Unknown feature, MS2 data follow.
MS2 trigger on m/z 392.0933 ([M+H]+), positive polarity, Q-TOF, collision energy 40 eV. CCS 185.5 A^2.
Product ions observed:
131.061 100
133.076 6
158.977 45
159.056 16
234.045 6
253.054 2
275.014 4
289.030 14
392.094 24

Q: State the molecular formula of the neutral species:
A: C19H19Cl2N3O2
Q: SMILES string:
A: Clc1ccc(CN(CCCO)C(=O)Cc2c[nH]c3ncccc23)cc1Cl
